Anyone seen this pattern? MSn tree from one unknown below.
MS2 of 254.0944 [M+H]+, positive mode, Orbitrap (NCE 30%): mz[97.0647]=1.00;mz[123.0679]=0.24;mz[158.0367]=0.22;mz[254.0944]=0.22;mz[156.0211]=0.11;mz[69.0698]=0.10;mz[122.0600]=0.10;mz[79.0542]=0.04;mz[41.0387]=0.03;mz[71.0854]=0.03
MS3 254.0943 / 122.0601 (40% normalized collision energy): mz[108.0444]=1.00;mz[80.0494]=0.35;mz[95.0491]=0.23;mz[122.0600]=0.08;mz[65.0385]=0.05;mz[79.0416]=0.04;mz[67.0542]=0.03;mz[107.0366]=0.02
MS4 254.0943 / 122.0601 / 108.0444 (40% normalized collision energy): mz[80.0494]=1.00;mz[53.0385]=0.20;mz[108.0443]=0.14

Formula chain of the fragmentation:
C13H17ClNO2+, minus C6H9ClO gives C7H8NO+, minus CH2 gives C6H6NO+
FORMULA	C13H16ClNO2
SMILES	COc1ccc(NC(=O)C2CC2(C)C)cc1Cl
